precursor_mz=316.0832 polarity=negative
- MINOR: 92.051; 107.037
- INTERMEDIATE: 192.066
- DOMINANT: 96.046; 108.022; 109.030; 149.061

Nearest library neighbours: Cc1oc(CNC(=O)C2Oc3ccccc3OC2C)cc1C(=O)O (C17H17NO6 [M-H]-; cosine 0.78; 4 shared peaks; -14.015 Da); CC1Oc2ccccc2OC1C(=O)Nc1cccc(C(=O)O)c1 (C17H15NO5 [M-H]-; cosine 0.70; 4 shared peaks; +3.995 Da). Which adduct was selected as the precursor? [M-H]-. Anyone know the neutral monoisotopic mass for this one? 317.0899. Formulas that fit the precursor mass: C9H21ClN3O5P (-0.8 ppm), C16H15NO6 (+1.7 ppm), C13H16FNO7 (-1.9 ppm), C10H16F4N3O2P (-3.6 ppm); 55 CHNOPSFCl formulas within 10 ppm. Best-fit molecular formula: C16H15NO6. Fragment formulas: 192.066 C10H10NO3-, 149.061 C9H9O2-, 109.030 C6H5O2-, 108.022 C6H4O2-, 96.046 C5H6NO-. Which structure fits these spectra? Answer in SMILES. CC1Oc2ccccc2OC1C(=O)NCc1ccc(C(=O)O)o1. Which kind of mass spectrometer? Bruker timsTOF Pro 2. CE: 40 eV. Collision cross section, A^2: 176.9.
